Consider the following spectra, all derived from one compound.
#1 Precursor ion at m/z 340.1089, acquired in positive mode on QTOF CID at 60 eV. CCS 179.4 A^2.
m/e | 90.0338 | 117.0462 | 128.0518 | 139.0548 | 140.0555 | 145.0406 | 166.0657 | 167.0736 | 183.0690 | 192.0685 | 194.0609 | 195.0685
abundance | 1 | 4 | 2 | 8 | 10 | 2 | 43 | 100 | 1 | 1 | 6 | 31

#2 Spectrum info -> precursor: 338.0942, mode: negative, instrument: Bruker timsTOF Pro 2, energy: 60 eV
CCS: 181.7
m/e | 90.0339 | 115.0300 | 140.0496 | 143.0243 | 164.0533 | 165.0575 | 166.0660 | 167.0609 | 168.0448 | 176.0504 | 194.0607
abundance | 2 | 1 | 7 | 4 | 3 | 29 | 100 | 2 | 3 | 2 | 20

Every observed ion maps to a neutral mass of 339.1016 from 340.1089 as [M+H]+; 339.1015 from 338.0942 as [M-H]-.
Formula: C21H13N3O2. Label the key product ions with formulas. from the [M-H]- precursor, 194.0607 C13H8NO-, 166.0660 C12H8N-, 165.0575 C12H7N-, 143.0243 C8H3N2O-, 140.0496 C10H6N-. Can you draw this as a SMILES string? C(=O)(Nc1ccccc1C#N)c1cc(-c2ccco2)nc2ccccc12.
